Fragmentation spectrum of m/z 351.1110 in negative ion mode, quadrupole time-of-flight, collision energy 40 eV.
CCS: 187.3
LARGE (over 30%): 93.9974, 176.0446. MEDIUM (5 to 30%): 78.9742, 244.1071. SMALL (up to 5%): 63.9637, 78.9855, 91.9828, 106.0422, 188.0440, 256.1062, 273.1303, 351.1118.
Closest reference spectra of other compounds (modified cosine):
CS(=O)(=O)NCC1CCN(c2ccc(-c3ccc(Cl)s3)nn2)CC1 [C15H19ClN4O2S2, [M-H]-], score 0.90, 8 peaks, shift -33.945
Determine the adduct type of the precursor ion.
[M-H]-
Q: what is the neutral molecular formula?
C13H19F3N4O2S
Determine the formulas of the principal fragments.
244.1071 C11H13F3N3-, 176.0446 C6H5F3N3-, 93.9974 CH4NO2S-, 78.9742 HNO2S-
Structure, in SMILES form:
Cc1cc(C(F)(F)F)nc(N2CCC(CNS(C)(=O)=O)CC2)n1
